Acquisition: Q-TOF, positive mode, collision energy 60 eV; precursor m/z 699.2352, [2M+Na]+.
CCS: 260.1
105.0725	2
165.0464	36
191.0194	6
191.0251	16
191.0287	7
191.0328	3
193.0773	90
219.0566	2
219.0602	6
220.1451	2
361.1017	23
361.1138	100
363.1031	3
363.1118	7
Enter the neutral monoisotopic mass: 338.1235. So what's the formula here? C15H22N4OS2. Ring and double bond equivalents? 7. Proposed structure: Cc1nc(CNC(=O)NCc2csc(C(C)(C)C)n2)sc1C. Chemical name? 1-[(2-tert-butyl-1,3-thiazol-4-yl)methyl]-3-[(4,5-dimethyl-1,3-thiazol-2-yl)methyl]urea.
